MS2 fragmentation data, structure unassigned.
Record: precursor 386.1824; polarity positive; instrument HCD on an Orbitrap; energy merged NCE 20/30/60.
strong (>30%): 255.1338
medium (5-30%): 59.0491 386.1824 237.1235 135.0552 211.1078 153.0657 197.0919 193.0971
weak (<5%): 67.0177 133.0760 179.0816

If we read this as [M+H]+, the neutral should be 386.1824 - 1.0073 = 385.1751 Da.
With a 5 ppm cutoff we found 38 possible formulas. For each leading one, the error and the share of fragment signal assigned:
C19H23N5O4 +0.3 ppm, 100%
C14H24ClN9O2 +2.5 ppm, 100%
C16H24FN5O5 -2.7 ppm, 100%
C13H24N9O3P +3.0 ppm, 100%
Parsimony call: C19H23N5O4 (+0.3 ppm, RDBE 11) beats C14H24ClN9O2, which covers the fragments equally but needs more heteroatom kinds.
Fragment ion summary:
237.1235 C12H17N2O3+, loss of C7H7N3O
211.1078 C10H15N2O3+, loss of C9H9N3O
197.0919 C9H13N2O3+, loss of C10H11N3O
193.0971 C10H13N2O2+, loss of C9H11N3O2
153.0657 C7H9N2O2+, loss of C12H15N3O2
135.0552 C7H7N2O+, loss of C12H17N3O3
59.0491 C3H7O+, loss of C16H17N5O3
Here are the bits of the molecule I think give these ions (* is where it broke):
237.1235 *C(=O)c1nn(CCOC)c2c1CC(C)OC2C
135.0552 *CC(=O)Nc1cnccc1*
59.0491 *CCOC
Result: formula C19H23N5O4, SMILES COCCn1nc(C(=O)N2CC(=O)Nc3cnccc32)c2c1C(C)OC(C)C2
